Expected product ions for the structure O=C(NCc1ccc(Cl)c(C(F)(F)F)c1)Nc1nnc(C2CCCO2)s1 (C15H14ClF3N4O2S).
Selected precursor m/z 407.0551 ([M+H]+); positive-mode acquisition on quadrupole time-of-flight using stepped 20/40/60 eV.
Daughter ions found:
71.0504: 4 <C4H7O+>
102.0130: 15 <C2H4N3S+>
152.0285: 3
154.0445: 9
172.0549: 100
193.0038: 9
198.0340: 9
407.0552: 70 <C15H15ClF3N4O2S+>
CCS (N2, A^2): 192.9
